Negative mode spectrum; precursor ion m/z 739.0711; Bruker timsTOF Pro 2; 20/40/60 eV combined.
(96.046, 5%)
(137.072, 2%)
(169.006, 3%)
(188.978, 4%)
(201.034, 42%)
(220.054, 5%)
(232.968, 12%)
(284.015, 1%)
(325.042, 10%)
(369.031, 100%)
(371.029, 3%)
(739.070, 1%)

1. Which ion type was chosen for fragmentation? [2M-H]-
2. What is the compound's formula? C15H15ClN2O5S
3. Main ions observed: 325.042 C14H14ClN2O3S-, 201.034 C7H9N2O3S-, 169.006 C8H6ClO2-, 96.046 C5H6NO-
4. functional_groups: carboxylic acid, sulfonamide, benzene ring, aryl chloride
5. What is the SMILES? Cc1noc(C2CC2)c1NS(=O)(=O)c1cc(Cl)cc(C(=O)O)c1C
